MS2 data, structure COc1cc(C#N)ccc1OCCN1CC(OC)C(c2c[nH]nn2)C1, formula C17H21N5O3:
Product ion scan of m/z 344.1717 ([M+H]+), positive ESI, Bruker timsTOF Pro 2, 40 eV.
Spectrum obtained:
(80.0500, 100) <C5H6N+>;(91.0426, 28) <C6H5N+>;(94.0660, 29) <C6H8N+>;(107.0612, 38) <C6H7N2+>;
(108.0692, 50) <C6H8N2+>;(109.0642, 37) <C7H9O+>;(126.0672, 25) <C5H8N3O+>;(135.0676, 53) <C6H7N4+>;
(135.0924, 26);(136.0752, 51) <C8H10NO+>;(149.0834, 30) <C7H9N4+>;(163.0989, 36) <C8H11N4+>
CCS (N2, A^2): 184.2
